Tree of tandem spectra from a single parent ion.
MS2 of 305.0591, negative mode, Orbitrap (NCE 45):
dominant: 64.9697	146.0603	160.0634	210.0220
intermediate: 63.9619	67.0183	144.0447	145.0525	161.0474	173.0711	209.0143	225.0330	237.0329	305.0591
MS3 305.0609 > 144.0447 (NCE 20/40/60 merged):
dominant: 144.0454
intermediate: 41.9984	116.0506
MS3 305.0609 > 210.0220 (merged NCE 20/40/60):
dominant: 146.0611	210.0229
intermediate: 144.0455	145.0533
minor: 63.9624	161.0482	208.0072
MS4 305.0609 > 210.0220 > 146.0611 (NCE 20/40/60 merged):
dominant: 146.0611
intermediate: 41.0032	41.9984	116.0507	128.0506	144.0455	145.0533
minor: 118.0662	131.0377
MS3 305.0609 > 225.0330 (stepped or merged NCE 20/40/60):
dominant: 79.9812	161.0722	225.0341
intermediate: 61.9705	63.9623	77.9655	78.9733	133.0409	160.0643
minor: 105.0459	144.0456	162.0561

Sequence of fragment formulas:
C14H13N2O4S- -(C5H7NO3S)-> C9H6NO-
C14H13N2O4S- -(C5H5NO)-> C9H8NO3S- -(O2S)-> C9H8NO-
C14H13N2O4S- -(C5H4O)-> C9H9N2O3S-
adduct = [M-H]-
formula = C14H14N2O4S
smiles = N1C(=O)CCc2cc(S(=O)(=O)NCc3ccco3)ccc21
name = N-(2-furylmethyl)-2-oxo-1,2,3,4-tetrahydro-6-quinolinesulfonamide
